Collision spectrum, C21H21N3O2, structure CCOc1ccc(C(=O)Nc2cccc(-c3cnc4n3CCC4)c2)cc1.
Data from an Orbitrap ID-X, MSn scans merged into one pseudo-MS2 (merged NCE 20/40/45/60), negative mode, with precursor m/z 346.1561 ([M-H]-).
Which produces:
<pre>
- mz 316.1088 intens 1000 = C19H14N3O2-
- mz 288.0778 intens 712 = C17H10N3O2-
- mz 346.1560 intens 528 = C21H20N3O2-
- mz 235.0513 intens 224
- mz 248.0591 intens 100
- mz 261.0669 intens 90 = C16H9N2O2-
- mz 273.0543 intens 33 = C16H7N3O2-
</pre>
